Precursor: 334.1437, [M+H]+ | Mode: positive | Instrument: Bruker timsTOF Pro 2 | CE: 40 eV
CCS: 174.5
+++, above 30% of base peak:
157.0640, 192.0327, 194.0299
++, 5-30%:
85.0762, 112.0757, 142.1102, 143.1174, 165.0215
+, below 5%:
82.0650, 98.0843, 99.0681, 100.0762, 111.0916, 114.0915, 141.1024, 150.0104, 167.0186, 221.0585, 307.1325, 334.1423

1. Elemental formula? C16H20ClN5O
2. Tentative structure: CN1CCOC2CN(Cc3ccc(Cl)cc3-n3cncn3)CC21
